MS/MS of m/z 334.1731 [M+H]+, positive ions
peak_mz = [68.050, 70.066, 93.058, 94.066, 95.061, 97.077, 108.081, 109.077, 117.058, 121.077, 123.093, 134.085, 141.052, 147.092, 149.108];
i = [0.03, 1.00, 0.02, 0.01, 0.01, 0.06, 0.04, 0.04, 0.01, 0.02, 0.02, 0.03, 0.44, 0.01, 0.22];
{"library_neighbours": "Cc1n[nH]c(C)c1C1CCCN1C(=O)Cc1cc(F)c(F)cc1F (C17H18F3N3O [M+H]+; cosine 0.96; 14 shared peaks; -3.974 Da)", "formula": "C18H21F2N3O", "precursor_ion": "C18H22F2N3O+", "rdbe": "9", "smiles": "Cc1cc(F)c(CC(=O)N2CCCC2c2c(C)n[nH]c2C)cc1F", "name": "2-(2,5-difluoro-4-methylphenyl)-1-[2-(3,5-dimethyl-1H-pyrazol-4-yl)pyrrolidin-1-yl]ethan-1-one", "instrument": "Bruker timsTOF Pro 2", "collision_energy": "40 eV", "ccs": "176.8"}
